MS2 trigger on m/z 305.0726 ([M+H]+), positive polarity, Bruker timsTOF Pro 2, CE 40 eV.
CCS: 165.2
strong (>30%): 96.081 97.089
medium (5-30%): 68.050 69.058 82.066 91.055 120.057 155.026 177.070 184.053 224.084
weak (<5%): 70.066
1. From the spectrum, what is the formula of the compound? C12H17ClN2O3S
2. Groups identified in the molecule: tertiary amine; sulfonamide; benzene ring; pyrrolidine; aryl chloride
3. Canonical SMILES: NS(=O)(=O)C1CCN(CCOc2ccccc2Cl)C1
